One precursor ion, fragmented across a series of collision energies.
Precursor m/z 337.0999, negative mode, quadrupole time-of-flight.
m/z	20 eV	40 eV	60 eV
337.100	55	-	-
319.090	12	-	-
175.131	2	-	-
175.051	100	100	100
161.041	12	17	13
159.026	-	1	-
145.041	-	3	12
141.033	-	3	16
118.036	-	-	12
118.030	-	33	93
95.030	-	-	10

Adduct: [M-H]-
Fragments: 319.090 C19H12FN2O2-; 175.051 C9H7N2O2-; 161.041 C10H6FO-; 145.041 C8H5N2O-; 141.033 C10H5O-; 118.030 C7H4NO-; 95.030 C6H4F-
Formula: C19H15FN2O3
Smiles: c1(-c2ccc(F)cc2)ccc(C(=O)Nc2ccccc2C(=O)NC)o1
